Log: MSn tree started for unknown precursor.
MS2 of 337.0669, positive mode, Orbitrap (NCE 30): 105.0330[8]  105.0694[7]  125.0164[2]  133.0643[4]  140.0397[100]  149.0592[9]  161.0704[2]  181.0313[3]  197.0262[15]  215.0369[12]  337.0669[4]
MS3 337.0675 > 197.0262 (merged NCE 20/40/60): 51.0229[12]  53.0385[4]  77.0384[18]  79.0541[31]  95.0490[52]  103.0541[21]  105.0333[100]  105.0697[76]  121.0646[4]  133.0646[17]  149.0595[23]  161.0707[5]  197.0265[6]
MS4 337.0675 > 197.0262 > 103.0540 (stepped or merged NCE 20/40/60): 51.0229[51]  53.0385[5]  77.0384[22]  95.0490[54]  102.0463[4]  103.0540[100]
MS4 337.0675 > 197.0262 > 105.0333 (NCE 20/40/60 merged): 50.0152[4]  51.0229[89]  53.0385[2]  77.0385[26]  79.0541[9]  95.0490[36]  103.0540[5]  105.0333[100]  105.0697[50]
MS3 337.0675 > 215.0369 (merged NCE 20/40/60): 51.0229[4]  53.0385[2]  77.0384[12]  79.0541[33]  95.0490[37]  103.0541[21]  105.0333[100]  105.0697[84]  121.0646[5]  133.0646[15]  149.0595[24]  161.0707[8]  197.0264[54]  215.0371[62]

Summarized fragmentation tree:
C15H17N2O3S2+ -(C6H8N2S)-> C9H9O3S+ -(CH2O3S)-> C8H7+
C15H17N2O3S2+ -(C6H8N2S)-> C9H9O3S+ -(C2H4O2S)-> C7H5O+
Which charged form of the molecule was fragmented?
[M+H]+
Molecular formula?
C15H16N2O3S2
Propose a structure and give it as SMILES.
c1(NS(=O)(=O)c2cccc3c2OCCC3)ccc(SC)cn1
